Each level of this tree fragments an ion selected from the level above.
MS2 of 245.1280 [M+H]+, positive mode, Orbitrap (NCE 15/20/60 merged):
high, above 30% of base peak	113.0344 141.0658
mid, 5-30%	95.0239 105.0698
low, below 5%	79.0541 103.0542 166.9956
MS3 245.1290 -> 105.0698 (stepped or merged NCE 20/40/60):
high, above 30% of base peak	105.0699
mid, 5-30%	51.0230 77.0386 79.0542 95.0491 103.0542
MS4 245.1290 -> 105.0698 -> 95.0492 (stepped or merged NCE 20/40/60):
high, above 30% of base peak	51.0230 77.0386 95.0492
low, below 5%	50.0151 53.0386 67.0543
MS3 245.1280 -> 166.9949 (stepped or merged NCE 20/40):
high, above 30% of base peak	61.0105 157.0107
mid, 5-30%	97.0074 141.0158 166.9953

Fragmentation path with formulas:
C14H17N2O2+ -(C6H8N2O2)-> C8H9+
Formula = C14H16N2O2
Class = Organoheterocyclic compounds > Azoles > Imidazoles
Name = Etomidate
Smiles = CCOC(=O)c1cncn1C(C)c1ccccc1
